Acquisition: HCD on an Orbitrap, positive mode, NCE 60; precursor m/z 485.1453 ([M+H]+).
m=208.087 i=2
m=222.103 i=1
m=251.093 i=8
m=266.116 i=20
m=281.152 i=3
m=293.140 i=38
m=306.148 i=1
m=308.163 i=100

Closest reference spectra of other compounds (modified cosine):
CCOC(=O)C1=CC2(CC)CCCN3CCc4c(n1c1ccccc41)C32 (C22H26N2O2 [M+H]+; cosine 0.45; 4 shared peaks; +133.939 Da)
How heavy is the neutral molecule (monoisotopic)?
484.1381
Formula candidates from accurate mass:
C24H22F2N4O3S (-0.1 ppm), C28H27Cl2FO2 (+1.7 ppm), C15H22F2N6O10 (+3.0 ppm); 206 CHNOPSFCl formulas within 5 ppm
Identify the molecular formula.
C24H22F2N4O3S
Identify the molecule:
4-[5-(3,5-DIFLUOROBENZENESULFONAMIDO)-1-METHYL-1H-1,3-BENZODIAZOL-2-YL]-N-(PROPAN-2-YL)BENZAMIDE
Q: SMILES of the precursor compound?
c1(F)cc(F)cc(S(=O)(=O)Nc2ccc3c(c2)nc(-c2ccc(C(=O)NC(C)C)cc2)n3C)c1
